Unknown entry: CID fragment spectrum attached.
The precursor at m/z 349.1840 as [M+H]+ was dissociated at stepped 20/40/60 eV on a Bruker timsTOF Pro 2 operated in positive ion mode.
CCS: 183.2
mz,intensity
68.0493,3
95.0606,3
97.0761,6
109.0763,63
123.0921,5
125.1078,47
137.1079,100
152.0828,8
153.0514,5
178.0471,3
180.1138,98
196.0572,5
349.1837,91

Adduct [M+H]+ -> M = 349.1840 - 1.0073 = 348.1767 Da
Searched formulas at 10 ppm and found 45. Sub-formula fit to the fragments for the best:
C13H20N10O2 -1.0 ppm, 100%
C18H22F2N4O +1.6 ppm, 100%
C12H24N6O6 +2.8 ppm, 100%
Coverage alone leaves C18H22F2N4O and C13H20N10O2 tied. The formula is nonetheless C18H22F2N4O (+1.6 ppm, RDBE 9).
Fragment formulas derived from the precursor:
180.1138 C9H14N3O+, loss of C9H9F2N
152.0828 C7H10N3O+, loss of C11H13F2N
125.1078 C7H13N2+, loss of C11H10F2N2O
109.0763 C6H9N2+, loss of C12H14F2N2O
97.0761 C5H9N2+, loss of C13H14F2N2O
The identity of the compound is CCn1nc(C)c(CNC(=O)N2CCc3c(F)cc(F)cc3C2)c1C, formula C18H22F2N4O.
